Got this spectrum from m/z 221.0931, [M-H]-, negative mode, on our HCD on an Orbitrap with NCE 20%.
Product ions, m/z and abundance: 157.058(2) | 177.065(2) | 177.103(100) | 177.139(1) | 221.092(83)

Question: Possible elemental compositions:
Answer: C11H14N2O3 (-0.3 ppm), C9H16F2N2S (+0.7 ppm), C6H15ClN6O (+3.6 ppm)
Question: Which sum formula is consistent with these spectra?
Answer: C11H14N2O3
Question: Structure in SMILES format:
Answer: CC(C)(C)C(=O)Nc1ccncc1C(=O)O
